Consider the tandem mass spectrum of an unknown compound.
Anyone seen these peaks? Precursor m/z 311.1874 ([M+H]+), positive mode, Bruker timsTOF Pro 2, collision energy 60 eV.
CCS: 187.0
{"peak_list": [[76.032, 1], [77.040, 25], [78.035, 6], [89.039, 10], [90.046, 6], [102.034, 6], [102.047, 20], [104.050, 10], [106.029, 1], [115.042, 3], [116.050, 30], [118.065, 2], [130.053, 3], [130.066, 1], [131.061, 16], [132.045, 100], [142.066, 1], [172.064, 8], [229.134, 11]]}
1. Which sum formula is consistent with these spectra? C18H22N4O
2. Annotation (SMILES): CCC(C)Cc1nc(-c2cccc(Cn3ccnc3C)c2)no1
